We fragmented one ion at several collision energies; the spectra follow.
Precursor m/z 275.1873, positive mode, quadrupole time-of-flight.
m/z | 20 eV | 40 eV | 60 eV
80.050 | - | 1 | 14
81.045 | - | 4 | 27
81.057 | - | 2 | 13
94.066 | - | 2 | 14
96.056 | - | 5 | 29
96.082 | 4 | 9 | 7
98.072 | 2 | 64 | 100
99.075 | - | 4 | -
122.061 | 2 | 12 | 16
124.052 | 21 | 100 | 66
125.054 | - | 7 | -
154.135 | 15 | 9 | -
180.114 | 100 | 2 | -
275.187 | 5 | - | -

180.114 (C9H14N3O+) dominates at low energy and 98.072 (C4H8N3+) at high energy.
{"adduct": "[M+H]+", "formula": "C15H22N4O", "smiles": "CCC(C)n1nc(NC(=O)c2[nH]c(C)cc2C)cc1C"}
